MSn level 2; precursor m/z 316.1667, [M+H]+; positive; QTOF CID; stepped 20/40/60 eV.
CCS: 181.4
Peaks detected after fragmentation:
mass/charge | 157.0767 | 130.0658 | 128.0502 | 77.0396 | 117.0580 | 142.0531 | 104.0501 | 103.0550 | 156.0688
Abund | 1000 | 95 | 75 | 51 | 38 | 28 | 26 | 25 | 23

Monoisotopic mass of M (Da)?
315.1583
Best-matching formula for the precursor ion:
C17H22N3O3+
Q: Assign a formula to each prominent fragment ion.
157.0767 C10H9N2+, 128.0502 C9H6N+, 117.0580 C8H7N+, 77.0396 C6H5+
Fragment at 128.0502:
C9H6N+
Lost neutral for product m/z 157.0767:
C7H13NO3
Characteristic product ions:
77.0396 = phenyl
Suggest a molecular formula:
C17H21N3O3
double_bond_equivalents:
9
Which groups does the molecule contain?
ester, methoxy, tertiary amine, benzene ring, morpholine, pyrazole
Structure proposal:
COC(=O)CC1CN(Cc2cnn(-c3ccccc3)c2)CCO1
